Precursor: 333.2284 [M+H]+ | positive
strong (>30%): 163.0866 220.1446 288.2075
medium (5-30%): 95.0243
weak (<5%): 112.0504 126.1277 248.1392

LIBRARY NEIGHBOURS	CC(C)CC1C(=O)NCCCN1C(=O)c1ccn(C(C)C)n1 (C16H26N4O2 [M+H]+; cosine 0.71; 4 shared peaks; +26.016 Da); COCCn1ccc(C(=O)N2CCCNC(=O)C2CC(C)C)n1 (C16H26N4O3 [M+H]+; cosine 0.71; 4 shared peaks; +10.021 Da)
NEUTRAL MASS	332.2212
CANDIDATE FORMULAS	C18H28N4O2 (-0.3 ppm), C11H28N10S (-2.4 ppm), C17H32O6 (+3.7 ppm), C15H29FN4O3 (-3.7 ppm); 8 CHNOPSFCl formulas within 5 ppm
FORMULA	C18H28N4O2
FRAGMENTS	288.2075 C17H26N3O+, 220.1446 C12H18N3O+, 163.0866 C9H11N2O+, 126.1277 C8H16N+, 95.0243 C4H3N2O+
NEUTRAL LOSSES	CH3NO (formamide (or NH3 + CO)) to 288.2075
SMILES	c1cnn(C2CCCC2)c1C(=O)NC1(C(N)=O)CCC(C)(C)CC1
INSTRUMENT	Orbitrap ID-X
COLLISION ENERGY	NCE 30%
